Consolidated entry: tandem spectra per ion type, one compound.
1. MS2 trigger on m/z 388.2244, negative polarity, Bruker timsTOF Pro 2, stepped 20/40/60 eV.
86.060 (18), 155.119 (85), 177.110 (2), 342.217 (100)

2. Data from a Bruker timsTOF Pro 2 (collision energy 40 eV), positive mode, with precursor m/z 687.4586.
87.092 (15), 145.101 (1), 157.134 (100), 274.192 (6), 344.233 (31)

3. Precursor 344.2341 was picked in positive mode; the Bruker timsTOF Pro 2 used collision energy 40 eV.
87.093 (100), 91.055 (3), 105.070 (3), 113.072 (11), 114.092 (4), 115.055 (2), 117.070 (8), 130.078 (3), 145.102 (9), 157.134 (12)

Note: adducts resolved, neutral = 343.2262 from 388.2244 as [M+HCOO]-, 343.2257 from 687.4586 as [2M+H]+, 343.2268 from 344.2341 as [M+H]+.
{"formula": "C20H29N3O2", "fragments": "from the [2M+H]+ precursor, 344.233 C20H30N3O2+; 274.192 C16H24N3O+; 157.134 C8H17N2O+; 87.092 C4H11N2+", "smiles": "CC(C)C(=O)N1CCN(C(=O)NC2CC(C)(c3ccccc3)C2)CC1"}
